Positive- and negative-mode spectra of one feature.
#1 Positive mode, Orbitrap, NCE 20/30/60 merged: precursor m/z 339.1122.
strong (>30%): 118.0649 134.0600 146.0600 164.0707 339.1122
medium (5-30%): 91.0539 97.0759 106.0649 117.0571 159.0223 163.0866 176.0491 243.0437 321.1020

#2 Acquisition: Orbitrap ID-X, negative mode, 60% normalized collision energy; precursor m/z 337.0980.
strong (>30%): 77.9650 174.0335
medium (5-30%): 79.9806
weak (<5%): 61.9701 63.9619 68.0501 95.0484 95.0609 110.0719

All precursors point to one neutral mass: 338.1049 from 339.1122 as [M+H]+, 338.1053 from 337.0980 as [M-H]-.
1. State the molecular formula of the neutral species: C14H18N4O4S
2. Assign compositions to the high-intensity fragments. from the [M-H]- precursor, 174.0335 C5H8N3O2S-; 79.9806 H2NO2S-; 77.9650 NO2S-
3. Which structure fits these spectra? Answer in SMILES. S(=O)(=O)(NCC(Cc1ccccn1)C(=O)O)c1c(C)cnn1C
